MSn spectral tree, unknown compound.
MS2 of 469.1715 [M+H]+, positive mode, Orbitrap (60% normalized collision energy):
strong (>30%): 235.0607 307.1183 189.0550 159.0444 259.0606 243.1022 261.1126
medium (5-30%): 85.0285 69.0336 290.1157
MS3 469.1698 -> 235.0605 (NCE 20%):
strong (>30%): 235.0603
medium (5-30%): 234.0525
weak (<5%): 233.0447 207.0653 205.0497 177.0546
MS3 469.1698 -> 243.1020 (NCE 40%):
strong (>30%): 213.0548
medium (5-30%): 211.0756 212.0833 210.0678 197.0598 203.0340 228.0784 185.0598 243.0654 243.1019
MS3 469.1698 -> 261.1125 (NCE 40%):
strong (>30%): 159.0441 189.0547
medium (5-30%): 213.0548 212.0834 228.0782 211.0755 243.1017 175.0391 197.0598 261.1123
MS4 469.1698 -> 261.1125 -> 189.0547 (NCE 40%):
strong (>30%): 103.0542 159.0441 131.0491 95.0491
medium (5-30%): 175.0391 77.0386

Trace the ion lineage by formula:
C22H29O11+ -(C10H18O6)-> C12H11O5+
C22H29O11+ -(C7H14O8)-> C15H15O3+
C22H29O11+ -(C7H12O7)-> C15H17O4+ -(C4H8O)-> C11H9O3+
Formula	C22H28O11
Np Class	Polyketides / Chromanes
Smiles	C(C)(C)(O)C1Cc2c(cc3oc(COC4OC(CO)C(O)C(O)C4O)cc(=O)c3c2OC)O1
Name	Prim-O-glucosylcimifugin
